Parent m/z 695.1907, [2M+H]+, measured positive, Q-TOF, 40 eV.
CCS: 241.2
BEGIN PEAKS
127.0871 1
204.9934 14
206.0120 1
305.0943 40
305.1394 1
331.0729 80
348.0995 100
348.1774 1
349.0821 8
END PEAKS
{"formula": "C14H16F3N3O2S", "smiles": "C1CCN(C(N)=O)CCN1C(=O)c1ccc(SC(F)(F)F)cc1"}
